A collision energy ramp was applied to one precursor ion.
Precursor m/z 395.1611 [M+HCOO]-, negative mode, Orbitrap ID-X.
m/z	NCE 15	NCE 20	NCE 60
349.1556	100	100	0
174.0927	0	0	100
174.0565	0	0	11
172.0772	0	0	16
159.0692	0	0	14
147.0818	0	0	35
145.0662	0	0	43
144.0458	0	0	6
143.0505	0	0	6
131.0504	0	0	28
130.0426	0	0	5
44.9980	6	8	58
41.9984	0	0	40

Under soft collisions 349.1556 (C21H21N2O3-) leads; under hard collisions 174.0927 (C11H12NO-) leads.
{"fragments": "349.1556 C21H21N2O3-; 174.0927 C11H12NO-; 174.0565 C10H8NO2-; 172.0772 C11H10NO-; 159.0692 C10H9NO-; 147.0818 C10H11O-; 145.0662 C10H9O-; 131.0504 C9H7O-", "formula": "C21H22N2O3", "smiles": "NC(=O)c1ccccc1CCC(=O)N1Cc2ccc(O)cc2C2(CC2)C1"}
